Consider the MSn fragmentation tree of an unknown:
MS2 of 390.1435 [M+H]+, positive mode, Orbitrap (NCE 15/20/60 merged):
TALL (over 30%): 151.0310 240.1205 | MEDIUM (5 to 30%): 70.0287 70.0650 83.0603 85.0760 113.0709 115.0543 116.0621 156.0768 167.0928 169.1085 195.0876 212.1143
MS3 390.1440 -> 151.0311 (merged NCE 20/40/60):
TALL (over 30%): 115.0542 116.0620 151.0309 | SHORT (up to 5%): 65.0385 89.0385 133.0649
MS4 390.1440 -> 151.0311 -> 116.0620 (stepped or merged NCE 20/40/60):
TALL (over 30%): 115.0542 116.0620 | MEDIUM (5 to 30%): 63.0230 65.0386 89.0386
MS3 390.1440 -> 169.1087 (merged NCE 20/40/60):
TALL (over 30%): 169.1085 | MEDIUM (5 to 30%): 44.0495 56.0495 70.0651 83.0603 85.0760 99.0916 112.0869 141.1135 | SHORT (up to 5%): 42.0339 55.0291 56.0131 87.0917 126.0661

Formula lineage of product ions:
C17H21ClN7O2+ -(C8H13N7O2)-> C9H8Cl+ -(Cl)-> C9H8+
Question: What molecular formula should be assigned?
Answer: C17H20ClN7O2
Question: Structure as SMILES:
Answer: O=C(Cn1cnnn1)N1CCN(C(=O)NC2CCc3c(Cl)cccc32)CC1
